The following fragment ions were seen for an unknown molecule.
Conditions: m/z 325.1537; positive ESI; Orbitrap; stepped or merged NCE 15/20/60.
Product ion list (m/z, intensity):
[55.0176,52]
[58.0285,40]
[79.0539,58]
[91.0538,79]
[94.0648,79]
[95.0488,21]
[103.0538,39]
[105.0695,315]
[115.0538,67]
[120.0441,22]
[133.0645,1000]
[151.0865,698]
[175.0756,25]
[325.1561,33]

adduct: [M+H]+
formula: C19H20N2O3
smiles: CNC(=O)c1cccc(NC(=O)CC2OCCc3ccccc32)c1
